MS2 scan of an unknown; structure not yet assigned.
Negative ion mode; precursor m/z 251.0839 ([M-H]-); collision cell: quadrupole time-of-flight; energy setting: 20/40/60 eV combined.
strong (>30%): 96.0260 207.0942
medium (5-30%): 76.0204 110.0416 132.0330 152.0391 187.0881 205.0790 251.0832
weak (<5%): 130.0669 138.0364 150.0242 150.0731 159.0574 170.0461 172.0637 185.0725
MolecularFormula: C12H13FN2O3. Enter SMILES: O=C(c1cncc(F)c1)N(CC(=O)O)CC1CC1. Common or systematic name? 2-[N-(cyclopropylmethyl)-1-(5-fluoropyridin-3-yl)formamido]acetic acid.
